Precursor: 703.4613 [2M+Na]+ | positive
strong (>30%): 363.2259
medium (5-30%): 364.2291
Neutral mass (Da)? 340.2362
Give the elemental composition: C18H32N2O4
Give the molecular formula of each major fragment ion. 363.2259 C18H32N2NaO4+
Instrument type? Bruker timsTOF Pro 2
Energy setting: 40 eV
CCS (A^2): 268.2
